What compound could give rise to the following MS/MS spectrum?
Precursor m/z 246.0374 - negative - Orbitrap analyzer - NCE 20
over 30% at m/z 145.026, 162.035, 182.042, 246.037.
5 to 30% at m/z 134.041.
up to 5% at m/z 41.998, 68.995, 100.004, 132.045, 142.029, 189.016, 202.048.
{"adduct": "[M-H]-", "formula": "C10H8F3NO3", "groups": "carboxylic acid, amide, benzene ring, trifluoromethyl", "smiles": "O=C(O)CNC(=O)c1ccccc1C(F)(F)F"}
